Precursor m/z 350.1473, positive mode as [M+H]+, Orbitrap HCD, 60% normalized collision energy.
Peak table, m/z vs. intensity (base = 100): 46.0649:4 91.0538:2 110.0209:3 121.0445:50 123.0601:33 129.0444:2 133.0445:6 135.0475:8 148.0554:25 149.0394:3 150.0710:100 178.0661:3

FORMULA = C15H19F4N3O2
GROUPS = amide; secondary amine; benzene ring; trifluoromethyl; aryl fluoride
SMILES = CCNC(=O)CNC(=O)C(NCC(F)(F)F)c1ccc(F)cc1C
